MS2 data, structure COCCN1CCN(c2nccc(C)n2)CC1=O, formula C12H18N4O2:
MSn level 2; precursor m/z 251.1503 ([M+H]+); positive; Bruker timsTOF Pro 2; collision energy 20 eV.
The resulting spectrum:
x: [98.061,102.092,122.072,136.087,148.087,150.066,150.103,176.081,191.130,219.124,221.136,223.156,251.151]
height: [4,13,5,42,30,8,93,2,7,100,3,52,39]
CCS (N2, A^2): 157.9
